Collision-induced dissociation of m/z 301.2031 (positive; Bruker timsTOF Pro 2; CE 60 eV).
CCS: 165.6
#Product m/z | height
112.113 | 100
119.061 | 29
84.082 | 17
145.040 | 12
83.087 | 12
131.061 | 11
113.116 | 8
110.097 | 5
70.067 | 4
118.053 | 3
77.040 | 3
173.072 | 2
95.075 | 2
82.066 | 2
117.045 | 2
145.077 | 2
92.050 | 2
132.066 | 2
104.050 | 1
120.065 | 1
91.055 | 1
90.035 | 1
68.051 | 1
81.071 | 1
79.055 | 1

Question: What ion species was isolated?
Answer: [M+H]+
Question: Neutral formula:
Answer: C17H24N4O
Question: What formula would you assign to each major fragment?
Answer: 119.061 C7H7N2+, 112.113 C7H14N+, 84.082 C5H10N+
Question: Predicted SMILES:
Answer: CC1(CNC(=O)CCn2cnc3ccccc32)CCNCC1
